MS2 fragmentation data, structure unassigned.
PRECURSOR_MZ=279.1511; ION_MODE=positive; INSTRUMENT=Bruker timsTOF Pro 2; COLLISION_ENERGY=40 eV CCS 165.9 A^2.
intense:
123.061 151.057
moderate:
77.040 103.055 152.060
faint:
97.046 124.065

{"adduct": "[M+H]+", "neutral_mass": "278.1431", "precursor_ion": "C15H20FN2O2+", "fragments": "151.057 C9H8FO+; 123.061 C8H8F+", "formula": "C15H19FN2O2", "rdbe": "7", "groups": "amide; benzene ring; pyrrolidine; aryl fluoride", "smiles": "Cc1cc(C(=O)N2CC(C)C(C(N)=O)C2)cc(C)c1F"}
